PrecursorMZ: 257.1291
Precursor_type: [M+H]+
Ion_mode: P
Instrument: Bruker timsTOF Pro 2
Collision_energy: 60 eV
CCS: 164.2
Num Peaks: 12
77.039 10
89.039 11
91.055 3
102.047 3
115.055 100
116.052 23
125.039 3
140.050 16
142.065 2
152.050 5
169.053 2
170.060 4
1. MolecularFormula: C15H16N2O2
2. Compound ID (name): 5-phenoxy-N-(propan-2-yl)pyridine-2-carboxamide
3. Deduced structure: CC(C)NC(=O)c1ccc(Oc2ccccc2)cn1
